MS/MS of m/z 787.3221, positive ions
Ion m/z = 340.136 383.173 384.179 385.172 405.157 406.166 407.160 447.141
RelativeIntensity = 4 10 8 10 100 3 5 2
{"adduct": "[2M+Na]+", "formula": "C19H27ClN2O4", "rdbe": "7", "instrument": "Bruker timsTOF Pro 2", "collision_energy": "40 eV", "ccs": "260.4"}
